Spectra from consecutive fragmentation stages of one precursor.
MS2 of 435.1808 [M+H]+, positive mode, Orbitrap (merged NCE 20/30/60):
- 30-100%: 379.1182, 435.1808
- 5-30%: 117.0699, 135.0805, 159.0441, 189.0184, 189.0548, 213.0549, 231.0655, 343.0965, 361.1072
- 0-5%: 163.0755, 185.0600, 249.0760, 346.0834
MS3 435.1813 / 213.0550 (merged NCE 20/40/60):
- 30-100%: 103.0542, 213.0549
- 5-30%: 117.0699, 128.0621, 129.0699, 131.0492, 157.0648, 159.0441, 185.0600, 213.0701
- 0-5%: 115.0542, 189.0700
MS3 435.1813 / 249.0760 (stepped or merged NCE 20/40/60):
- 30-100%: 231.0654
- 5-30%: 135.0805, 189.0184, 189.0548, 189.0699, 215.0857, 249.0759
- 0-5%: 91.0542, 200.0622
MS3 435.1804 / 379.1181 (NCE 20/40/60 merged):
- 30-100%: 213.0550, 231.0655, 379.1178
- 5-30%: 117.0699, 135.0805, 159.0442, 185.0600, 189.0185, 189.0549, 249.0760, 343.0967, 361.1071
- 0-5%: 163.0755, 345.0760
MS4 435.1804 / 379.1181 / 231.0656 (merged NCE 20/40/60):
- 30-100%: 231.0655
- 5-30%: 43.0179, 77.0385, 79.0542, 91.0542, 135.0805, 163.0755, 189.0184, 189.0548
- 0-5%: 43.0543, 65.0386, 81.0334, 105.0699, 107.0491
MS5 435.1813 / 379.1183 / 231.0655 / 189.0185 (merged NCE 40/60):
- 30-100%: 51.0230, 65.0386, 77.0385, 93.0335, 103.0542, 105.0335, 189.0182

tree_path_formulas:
C26H27O6+, minus C13H18O3 gives C13H9O3+
C26H27O6+, minus C4H8 gives C22H19O6+
{"formula": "C26H26O6", "smiles": "COc1cc(O)ccc1-c1coc2c(CC=C(C)C)c3c(c(O)c2c1=O)C=CC(C)(C)O3", "name": "3-(2-Methoxy-4-hydroxyphenyl)-5-hydroxy-8,8-dimethyl-10-prenyl-4H,8H-benzo[1,2-b:5,4-b']dipyran-4-one"}
